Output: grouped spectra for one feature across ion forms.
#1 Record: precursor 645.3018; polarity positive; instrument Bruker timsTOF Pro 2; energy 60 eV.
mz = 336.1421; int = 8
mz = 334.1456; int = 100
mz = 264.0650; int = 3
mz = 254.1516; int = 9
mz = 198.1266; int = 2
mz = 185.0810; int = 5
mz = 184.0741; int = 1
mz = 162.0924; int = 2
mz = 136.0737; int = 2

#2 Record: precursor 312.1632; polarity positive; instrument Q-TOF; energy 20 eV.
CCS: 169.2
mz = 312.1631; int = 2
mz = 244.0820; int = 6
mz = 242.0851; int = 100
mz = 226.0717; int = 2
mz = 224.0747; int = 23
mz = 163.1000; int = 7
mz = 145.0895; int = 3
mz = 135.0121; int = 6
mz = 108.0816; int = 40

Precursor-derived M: 311.1563 from 645.3018 as [2M+Na]+, 311.1559 from 312.1632 as [M+H]+.
Formula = C16H25NO3S
Fragments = from the [2M+Na]+ precursor, 334.1456 C16H25NNaO3S+, 254.1516 C15H21NNaO+
Smiles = CCC(CC)N(C(=O)C(C)S(C)(=O)=O)c1cccc(C)c1
Name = 2-methanesulfonyl-N-(3-methylphenyl)-N-(pentan-3-yl)propanamide
